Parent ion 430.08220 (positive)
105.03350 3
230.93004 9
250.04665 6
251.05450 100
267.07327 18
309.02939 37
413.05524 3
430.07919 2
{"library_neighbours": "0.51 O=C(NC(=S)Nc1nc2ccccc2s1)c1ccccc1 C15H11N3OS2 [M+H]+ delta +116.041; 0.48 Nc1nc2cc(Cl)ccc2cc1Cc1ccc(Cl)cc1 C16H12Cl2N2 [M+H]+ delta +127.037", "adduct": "[M+H]+", "formula": "C19H19N5OS3", "neutral_losses": "H3N (ammonia) to 413.05524", "rdbe": "13", "smiles": "CSc1nc(NNC(=S)NC(=O)c2ccccc2)c2c3c(sc2n1)CCCC3", "instrument": "Orbitrap ID-X", "collision_energy": "NCE 30%"}
